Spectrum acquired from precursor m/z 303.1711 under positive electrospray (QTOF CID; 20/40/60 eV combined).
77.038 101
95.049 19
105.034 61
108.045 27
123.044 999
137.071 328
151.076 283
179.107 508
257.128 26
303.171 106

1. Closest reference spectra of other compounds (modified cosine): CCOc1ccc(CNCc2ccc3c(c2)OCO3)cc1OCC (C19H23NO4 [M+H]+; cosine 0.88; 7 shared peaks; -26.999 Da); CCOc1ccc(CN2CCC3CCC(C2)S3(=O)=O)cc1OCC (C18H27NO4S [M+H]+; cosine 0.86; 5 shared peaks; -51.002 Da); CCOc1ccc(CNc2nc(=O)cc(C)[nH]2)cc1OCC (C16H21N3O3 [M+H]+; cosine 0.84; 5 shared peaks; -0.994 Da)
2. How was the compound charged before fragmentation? [M+H]+
3. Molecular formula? C17H22N2O3
4. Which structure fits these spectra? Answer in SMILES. CCOc1ccc(CNc2cc(CO)ccn2)cc1OCC
5. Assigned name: (2-{[(3,4-diethoxyphenyl)methyl]amino}pyridin-4-yl)methanol
